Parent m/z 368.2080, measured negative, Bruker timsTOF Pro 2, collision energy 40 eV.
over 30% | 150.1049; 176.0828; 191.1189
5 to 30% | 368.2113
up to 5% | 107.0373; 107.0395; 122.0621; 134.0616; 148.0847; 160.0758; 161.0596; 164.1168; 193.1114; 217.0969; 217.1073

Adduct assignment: [M-H]-
MolecularFormula: C20H27N5O2
Annotated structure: COc1ccccc1N1CCN(C(=O)Nc2cnc(C(C)(C)C)nc2)CC1
Structure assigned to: N-(2-tert-butylpyrimidin-5-yl)-4-(2-methoxyphenyl)piperazine-1-carboxamide
